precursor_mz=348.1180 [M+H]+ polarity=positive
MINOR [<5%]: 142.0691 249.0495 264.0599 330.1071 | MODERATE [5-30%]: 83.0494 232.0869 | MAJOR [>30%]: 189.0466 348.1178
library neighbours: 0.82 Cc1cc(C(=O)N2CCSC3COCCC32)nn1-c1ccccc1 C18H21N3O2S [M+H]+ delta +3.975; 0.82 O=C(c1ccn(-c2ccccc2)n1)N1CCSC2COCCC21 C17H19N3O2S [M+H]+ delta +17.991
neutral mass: 347.1104
candidate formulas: C17H18FN3O2S (+1.0 ppm), C16H23ClFNO2S (-4.3 ppm), C14H20Cl2FN5 (+7.9 ppm), C15H17F4N3S (+8.0 ppm), C12H16F3N7S (-9.4 ppm); 77 CHNOPSFCl formulas within 10 ppm
formula: C17H18FN3O2S
groups: amide; thioether; benzene ring; pyrazole; aryl fluoride
smiles: O=C(c1ccn(-c2ccc(F)cc2)n1)N1CCSC2COCCC21
instrument: Bruker timsTOF Pro 2
collision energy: 20 eV
ccs: 180.3
